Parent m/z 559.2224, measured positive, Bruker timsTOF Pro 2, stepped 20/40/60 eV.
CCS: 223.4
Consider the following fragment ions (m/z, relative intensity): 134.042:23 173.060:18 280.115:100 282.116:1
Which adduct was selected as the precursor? [2M+H]+
Molecular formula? C15H15F2NO2
Resolved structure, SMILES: CCc1ccc2occ(C(=O)N3CC(F)C(F)C3)c2c1
